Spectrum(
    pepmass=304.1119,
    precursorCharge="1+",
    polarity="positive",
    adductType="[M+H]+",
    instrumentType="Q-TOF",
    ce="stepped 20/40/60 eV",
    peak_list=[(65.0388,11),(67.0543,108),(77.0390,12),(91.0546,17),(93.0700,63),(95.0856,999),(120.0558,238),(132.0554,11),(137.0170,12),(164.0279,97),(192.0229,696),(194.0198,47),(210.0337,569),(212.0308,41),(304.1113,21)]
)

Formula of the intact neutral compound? C15H17N3O2S
Canonical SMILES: Cn1cc(-c2nc(C(=O)OC3CC4CCC3C4)cs2)cn1
